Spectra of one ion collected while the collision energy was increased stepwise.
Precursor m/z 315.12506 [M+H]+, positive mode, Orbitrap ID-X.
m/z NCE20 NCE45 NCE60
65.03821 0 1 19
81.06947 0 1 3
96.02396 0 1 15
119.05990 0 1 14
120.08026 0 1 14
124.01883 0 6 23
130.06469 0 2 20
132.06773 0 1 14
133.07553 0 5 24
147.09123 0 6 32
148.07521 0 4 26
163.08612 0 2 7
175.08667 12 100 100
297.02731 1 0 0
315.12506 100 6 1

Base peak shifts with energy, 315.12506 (C16H16FN4O2+) first, then 175.08667 (C10H11N2O+) at the top of the ramp.
FORMULA: C16H15FN4O2
SMILES: O=C(NCc1cncc(N2CCCC2=O)c1)c1cncc(F)c1
